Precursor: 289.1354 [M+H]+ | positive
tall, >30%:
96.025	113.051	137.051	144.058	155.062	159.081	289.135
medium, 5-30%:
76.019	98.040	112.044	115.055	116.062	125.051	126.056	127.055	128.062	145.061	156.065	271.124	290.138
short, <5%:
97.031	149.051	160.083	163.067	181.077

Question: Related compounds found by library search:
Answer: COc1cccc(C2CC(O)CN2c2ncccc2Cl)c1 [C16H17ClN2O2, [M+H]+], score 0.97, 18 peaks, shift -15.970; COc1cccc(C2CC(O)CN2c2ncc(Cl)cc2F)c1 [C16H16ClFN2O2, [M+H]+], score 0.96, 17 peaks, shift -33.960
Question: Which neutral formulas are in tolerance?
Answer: C8H19ClF2N6O (+1.5 ppm), C16H17FN2O2 (+2.5 ppm), C19H16N2O (+6.5 ppm), C11H23F2O4P (-7.2 ppm); 25 CHNOPSFCl formulas within 10 ppm
Question: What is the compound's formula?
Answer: C16H17FN2O2
Question: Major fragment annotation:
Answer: 159.081 C11H11O+; 155.062 C7H8FN2O+; 144.058 C10H8O+
Question: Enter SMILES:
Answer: COc1cccc(C2CC(O)CN2c2ncccc2F)c1
Question: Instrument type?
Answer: Bruker timsTOF Pro 2
Question: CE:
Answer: 20/40/60 eV combined
Question: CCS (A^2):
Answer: 162.6
